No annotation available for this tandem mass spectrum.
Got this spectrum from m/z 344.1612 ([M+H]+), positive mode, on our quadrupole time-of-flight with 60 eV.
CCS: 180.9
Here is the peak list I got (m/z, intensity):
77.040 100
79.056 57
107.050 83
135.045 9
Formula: C18H21N3O4
Smiles: c1(C2C(C)OCCN2C(=O)c2ccoc2C2CC2)nc(C2CC2)no1
